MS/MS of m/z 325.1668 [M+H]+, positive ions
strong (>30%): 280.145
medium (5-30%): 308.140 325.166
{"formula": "C18H20N4O2", "precursor_ion": "C18H21N4O2+", "fragments": "308.140 C18H18N3O2+; 280.145 C17H18N3O+", "smiles": "NC(=O)C1C2CCCC2CN1c1nccc(Oc2ccccc2)n1", "instrument": "Bruker timsTOF Pro 2", "collision_energy": "20 eV", "ccs": "176.9"}
